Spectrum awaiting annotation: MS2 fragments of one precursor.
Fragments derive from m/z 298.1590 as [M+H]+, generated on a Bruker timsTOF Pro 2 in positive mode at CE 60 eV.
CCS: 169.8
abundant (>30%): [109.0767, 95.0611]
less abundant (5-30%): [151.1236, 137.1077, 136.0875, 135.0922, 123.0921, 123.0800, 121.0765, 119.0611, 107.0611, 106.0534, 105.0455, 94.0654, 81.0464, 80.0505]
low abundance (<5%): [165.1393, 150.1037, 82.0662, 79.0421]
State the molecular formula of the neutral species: C14H23N3O2S. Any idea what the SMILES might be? CCCn1nccc1C1CCN(S(=O)(=O)C2CC2)CC1. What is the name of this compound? 1-(cyclopropanesulfonyl)-4-(1-propyl-1H-pyrazol-5-yl)piperidine.
